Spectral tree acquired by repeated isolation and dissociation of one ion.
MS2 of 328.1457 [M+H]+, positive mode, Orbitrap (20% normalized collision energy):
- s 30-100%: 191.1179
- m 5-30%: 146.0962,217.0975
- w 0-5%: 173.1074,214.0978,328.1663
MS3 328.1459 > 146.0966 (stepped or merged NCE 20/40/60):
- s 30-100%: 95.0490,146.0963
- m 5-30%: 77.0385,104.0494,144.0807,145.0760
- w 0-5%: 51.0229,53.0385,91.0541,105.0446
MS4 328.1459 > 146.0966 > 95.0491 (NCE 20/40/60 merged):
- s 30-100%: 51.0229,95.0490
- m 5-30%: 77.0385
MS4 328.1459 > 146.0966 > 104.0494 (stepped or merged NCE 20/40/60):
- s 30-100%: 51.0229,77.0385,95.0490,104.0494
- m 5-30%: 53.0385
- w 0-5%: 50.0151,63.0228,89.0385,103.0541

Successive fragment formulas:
C18H19FN3O2+ -(C8H7FN2O2)-> C10H12N+ -(C3H6)-> C7H6N+
{"formula": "C18H18FN3O2", "smiles": "O=C(Nc1cccc(F)c1)NC1CCCN(c2ccccc2)C1=O"}
